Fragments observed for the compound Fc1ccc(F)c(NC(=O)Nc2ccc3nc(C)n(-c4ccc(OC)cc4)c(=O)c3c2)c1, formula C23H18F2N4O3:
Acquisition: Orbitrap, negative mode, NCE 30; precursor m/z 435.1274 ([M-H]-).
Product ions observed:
128.0308 = 100
278.0640 = 4
279.0674 = 6
280.1079 = 35
306.0873 = 9
